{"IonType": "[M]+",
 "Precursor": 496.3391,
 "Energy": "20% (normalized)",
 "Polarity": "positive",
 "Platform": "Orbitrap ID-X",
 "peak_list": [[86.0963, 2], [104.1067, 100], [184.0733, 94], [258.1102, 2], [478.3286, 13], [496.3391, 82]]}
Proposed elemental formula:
C24H51NO7P+
List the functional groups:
ester; alcohol; quaternary ammonium; phosphate; long alkyl chain
Molecular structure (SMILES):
CCCCCCCCCCCCCCCC(=O)OCC(O)COP(=O)(O)OCC[N+](C)(C)C
